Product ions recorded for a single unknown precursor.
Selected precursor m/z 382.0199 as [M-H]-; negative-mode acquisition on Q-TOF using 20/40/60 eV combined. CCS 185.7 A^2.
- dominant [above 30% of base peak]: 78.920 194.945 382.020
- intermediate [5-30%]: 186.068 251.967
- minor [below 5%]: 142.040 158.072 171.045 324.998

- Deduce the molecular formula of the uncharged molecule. C18H14BrN3O2
- Give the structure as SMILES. CN(Cc1nc2ccccc2[nH]1)C(=O)c1cc2cccc(Br)c2o1
